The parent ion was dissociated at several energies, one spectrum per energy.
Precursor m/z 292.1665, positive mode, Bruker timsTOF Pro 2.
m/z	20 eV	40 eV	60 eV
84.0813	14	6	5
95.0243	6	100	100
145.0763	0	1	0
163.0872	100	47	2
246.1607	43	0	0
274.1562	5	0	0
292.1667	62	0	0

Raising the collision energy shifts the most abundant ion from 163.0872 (C9H11N2O+) to 95.0243 (C4H3N2O+).
{"adduct": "[M+H]+", "formula": "C15H21N3O3", "smiles": "C1CCC(n2ccc(C(=O)N3CCCCC3C(=O)O)n2)C1"}
